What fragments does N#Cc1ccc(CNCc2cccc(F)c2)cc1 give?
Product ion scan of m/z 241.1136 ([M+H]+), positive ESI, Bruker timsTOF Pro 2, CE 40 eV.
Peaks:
m/z|интенсивность|отнесение
109.045|1000|C7H6F+
116.050|182|C8H6N+
83.029|157|
89.039|71|C7H5+
CCS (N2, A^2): 163.8
